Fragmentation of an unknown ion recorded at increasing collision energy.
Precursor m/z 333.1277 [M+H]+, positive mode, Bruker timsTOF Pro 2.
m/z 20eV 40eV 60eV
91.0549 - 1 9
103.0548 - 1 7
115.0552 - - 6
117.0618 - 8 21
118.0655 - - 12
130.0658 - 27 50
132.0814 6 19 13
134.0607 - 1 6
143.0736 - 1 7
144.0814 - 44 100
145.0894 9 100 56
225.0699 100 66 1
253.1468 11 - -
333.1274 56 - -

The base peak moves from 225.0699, C10H13N2O2S+, at the lowest energy to 144.0814, C10H10N+, at the highest.
Elemental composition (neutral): C17H20N2O3S. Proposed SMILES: Cc1ccc(OCCN2CCc3cc(S(N)(=O)=O)ccc32)cc1.
